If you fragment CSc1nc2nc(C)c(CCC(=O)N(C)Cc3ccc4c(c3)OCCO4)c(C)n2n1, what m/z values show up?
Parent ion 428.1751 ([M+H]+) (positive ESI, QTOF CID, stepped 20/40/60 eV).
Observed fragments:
121.0654 (2, C8H9O+), 123.0448 (3, C7H7O2+), 149.0607 (53, C9H9O2+), 161.0823 (4, C8H9N4+), 175.0987 (4, C9H11N4+), 195.0509 (2), 203.0935 (2, C10H11N4O+), 207.0709 (10, C9H11N4S+), 221.0866 (4, C10H13N4S+), 249.0814 (9, C11H13N4OS+), 428.1761 (100, C21H26N5O3S+)
Ion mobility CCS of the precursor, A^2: 189.2
